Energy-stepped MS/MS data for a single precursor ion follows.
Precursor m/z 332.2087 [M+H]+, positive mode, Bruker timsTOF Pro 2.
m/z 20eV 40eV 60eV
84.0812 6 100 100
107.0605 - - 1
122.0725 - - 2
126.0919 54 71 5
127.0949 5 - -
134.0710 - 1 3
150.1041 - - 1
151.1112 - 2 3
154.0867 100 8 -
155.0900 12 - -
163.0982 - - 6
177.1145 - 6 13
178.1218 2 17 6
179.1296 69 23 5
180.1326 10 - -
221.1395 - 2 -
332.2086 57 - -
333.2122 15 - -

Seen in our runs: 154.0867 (C8H12NO2+) tops the low-energy scan, 84.0812 (C5H10N+) tops the high-energy scan.
Main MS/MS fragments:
179.1296 C9H15N4+; 177.1145 C9H13N4+; 154.0867 C8H12NO2+; 126.0919 C7H12NO+; 84.0812 C5H10N+
What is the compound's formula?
C17H25N5O2
Predicted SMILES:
CC(=O)N1CCCCC1C(=O)N1CCc2nnc(N(C)C)cc2C1
